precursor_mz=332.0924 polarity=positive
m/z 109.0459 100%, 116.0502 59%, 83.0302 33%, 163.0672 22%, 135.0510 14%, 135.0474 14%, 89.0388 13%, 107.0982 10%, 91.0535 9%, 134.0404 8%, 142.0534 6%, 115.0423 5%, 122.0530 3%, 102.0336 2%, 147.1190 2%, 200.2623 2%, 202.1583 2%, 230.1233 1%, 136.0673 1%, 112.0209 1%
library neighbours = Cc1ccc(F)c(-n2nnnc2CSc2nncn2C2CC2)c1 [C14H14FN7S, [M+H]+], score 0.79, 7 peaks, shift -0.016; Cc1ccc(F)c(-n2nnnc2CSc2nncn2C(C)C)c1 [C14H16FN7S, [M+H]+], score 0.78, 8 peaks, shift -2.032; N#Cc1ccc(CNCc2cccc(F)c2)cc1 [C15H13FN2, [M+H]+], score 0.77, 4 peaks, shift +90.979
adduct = [M+Na]+
formula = C16H12FN5O
fragments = 109.0459 C7H6F+; 91.0535 C7H7+; 89.0388 C7H5+
rdbe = 13
smiles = c1(C)ccc(F)c(-n2nnnc2COc2ccccc2C#N)c1
instrument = Bruker timsTOF Pro 2
collision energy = 60 eV
ccs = 257.0
